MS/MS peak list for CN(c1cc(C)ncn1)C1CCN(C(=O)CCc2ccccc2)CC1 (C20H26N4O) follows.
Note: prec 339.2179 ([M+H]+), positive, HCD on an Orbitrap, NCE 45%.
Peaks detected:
Peak m/z, rel_int, annotation
55.0540, 5, C4H7+
56.0492, 9, C3H6N+
80.0492, 4, C5H6N+
84.0804, 100, C5H10N+
105.0695, 14, C8H9+
117.0695, 30, C9H9+
124.0866, 78, C6H10N3+
216.1392, 2, 
339.2181, 12, C20H27N4O+
